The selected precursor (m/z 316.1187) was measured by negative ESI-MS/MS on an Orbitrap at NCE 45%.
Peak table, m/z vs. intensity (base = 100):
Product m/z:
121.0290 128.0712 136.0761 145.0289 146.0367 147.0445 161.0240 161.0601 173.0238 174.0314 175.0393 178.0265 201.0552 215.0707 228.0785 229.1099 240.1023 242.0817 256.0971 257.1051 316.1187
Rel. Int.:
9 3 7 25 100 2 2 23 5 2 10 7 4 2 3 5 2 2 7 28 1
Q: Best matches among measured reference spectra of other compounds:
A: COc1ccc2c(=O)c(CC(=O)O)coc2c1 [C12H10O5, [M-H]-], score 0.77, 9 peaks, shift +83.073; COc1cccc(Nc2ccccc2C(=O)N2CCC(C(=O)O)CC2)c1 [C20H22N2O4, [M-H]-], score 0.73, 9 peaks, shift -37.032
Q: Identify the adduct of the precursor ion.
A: [M-H]-
Q: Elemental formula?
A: C17H19NO5
Q: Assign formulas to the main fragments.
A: 257.1051 C15H15NO3-; 175.0393 C10H7O3-; 161.0601 C10H9O2-; 146.0367 C9H6O2-; 145.0289 C9H5O2-
Q: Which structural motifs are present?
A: carboxylic acid, amide, methoxy, benzene ring, piperidine
Q: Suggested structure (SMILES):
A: COc1ccc2c(c1)C=C(C(=O)N1CCC(C(=O)O)CC1)CO2
